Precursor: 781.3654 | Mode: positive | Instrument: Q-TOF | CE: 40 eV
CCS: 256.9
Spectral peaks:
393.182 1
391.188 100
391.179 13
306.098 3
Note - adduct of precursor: [2M+H]+. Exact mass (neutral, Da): 390.1780. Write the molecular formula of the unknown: C19H21F3N6. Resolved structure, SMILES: FC(F)(F)c1nnc2ccc(NCc3ccc(CN4CCCCC4)cc3)nn12.
